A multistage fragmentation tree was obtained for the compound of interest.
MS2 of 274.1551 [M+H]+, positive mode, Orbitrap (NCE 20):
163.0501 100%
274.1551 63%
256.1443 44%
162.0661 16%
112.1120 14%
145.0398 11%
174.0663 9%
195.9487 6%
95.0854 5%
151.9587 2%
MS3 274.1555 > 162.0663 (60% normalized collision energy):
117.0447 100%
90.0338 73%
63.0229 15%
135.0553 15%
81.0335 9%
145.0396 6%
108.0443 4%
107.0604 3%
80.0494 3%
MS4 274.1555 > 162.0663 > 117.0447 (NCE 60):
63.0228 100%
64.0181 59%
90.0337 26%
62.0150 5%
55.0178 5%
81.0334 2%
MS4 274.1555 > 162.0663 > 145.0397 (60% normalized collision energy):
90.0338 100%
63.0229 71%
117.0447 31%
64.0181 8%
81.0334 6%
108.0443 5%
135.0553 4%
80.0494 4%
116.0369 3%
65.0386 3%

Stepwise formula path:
C15H20N3O2+ -(C7H12O)-> C8H8N3O+ -(CH3NO)-> C7H5N2+
C15H20N3O2+ -(C7H12O)-> C8H8N3O+ -(H3N)-> C8H5N2O+
Q: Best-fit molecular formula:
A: C15H19N3O2
Q: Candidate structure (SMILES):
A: O=C(NCC(O)C1CCCC1)c1cc2cccnc2[nH]1
